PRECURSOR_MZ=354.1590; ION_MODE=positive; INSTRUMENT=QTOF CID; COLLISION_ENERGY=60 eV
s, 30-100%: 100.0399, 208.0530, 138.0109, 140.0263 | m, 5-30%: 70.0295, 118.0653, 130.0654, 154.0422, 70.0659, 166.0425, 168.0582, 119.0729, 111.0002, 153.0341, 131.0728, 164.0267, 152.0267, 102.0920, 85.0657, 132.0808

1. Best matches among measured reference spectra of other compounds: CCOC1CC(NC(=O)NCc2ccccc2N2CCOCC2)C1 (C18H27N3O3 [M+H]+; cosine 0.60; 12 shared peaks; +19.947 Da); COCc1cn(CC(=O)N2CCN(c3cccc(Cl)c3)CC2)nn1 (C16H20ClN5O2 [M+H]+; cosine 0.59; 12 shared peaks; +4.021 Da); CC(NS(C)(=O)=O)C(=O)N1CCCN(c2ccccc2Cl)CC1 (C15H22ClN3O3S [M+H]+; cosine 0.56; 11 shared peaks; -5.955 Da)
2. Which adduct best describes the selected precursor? [M+H]+
3. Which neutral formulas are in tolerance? C14H25ClFN3O4 (-0.1 ppm), C13H25F2N5S2 (-0.6 ppm), C17H24ClN3O3 (+3.1 ppm), C15H26ClF2N3S (+3.7 ppm), C18H27NO2S2 (+9.6 ppm); 53 CHNOPSFCl formulas within 10 ppm
4. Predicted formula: C17H24ClN3O3
5. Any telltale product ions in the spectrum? 70.0659 = pyrrolinium (proline/pyrrolidine immonium)
6. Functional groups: methoxy, aniline nitrogen, urea, benzene ring, morpholine, pyrrolidine, aryl chloride
7. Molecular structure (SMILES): COC1CCN(C(=O)NCC2CN(c3ccc(Cl)cc3)CCO2)C1
